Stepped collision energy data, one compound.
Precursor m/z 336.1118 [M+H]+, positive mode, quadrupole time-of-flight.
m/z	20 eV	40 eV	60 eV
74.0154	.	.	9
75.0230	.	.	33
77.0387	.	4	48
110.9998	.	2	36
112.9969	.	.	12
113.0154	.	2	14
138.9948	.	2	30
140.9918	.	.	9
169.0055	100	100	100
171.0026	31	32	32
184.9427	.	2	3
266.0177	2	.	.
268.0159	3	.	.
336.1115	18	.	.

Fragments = 169.0055 C8H6ClO2+, 138.9948 C7H4ClO+, 113.0154 C6H6Cl+, 110.9998 C6H4Cl+, 77.0387 C6H5+, 75.0230 C6H3+
Formula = C16H18ClN3O3
Smiles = Cc1noc(C2CCCN(Cc3cc(Cl)c4c(c3)OCO4)C2)n1
